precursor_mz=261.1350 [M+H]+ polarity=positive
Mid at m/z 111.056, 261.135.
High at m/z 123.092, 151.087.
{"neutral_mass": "260.1273", "candidate_formulas": "C13H16N4O2 (+1.5 ppm), C8H19F3N4S (-2.0 ppm), C13H24OS2 (+3.3 ppm), C8H17ClN8 (+4.8 ppm), C7H18F2N4O4 (-7.3 ppm); 11 CHNOPSFCl formulas within 10 ppm", "formula": "C13H16N4O2", "smiles": "Cc1nn(C)c(C)c1CC(=O)Nc1cccnc1O", "instrument": "Bruker timsTOF Pro 2", "collision_energy": "20 eV", "ccs": "164.5"}
